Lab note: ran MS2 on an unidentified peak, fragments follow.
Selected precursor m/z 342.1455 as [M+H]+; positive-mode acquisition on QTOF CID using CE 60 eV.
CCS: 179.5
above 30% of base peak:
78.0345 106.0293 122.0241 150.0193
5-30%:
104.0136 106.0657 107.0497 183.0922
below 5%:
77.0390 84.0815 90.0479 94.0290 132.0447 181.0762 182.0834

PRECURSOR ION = C18H20N3O4+
FORMULA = C18H19N3O4
SMILES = O=C(Nc1ccc(CN2CCOCC2)cc1)c1ccc(C(=O)O)nc1
NAME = 5-({4-[(morpholin-4-yl)methyl]phenyl}carbamoyl)pyridine-2-carboxylic acid
